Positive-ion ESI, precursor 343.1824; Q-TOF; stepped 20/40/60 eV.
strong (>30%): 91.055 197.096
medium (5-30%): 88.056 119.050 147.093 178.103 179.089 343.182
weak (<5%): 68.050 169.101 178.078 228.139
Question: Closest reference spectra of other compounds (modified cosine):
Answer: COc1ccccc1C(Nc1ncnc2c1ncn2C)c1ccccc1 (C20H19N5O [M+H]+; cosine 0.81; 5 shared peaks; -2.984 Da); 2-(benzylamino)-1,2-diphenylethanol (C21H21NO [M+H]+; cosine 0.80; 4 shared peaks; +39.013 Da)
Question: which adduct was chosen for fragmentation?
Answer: [M+H]+
Question: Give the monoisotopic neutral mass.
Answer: 342.1744
Question: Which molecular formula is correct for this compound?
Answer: C20H23FN2O2
Question: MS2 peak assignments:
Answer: 197.096 C14H13O+, 147.093 C6H12FN2O+, 119.050 C8H7O+, 91.055 C7H7+, 88.056 C4H7FN+
Question: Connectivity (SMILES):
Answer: CN(Cc1ccccc1OCc1ccccc1)C(=O)C1CC(F)CN1
